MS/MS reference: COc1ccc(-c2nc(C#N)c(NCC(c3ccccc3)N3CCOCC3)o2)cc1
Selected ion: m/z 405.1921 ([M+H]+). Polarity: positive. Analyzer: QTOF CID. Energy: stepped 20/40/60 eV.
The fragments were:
88.076 (45) [C4H10NO+] 103.055 (23) [C8H7+] 119.050 (44) 128.051 (9) [C9H6N+] 130.066 (22) [C9H8N+] 134.061 (22) 135.046 (26) 142.065 (12) [C10H8N+] 157.077 (16) [C10H9N2+] 171.056 (67) [C10H7N2O+] 185.072 (38) [C11H9N2O+] 199.051 (48) [C11H7N2O2+] 233.129 (15) 291.114 (17) [C18H15N2O2+] 318.124 (56) [C19H16N3O2+] 405.193 (100) [C23H25N4O3+]
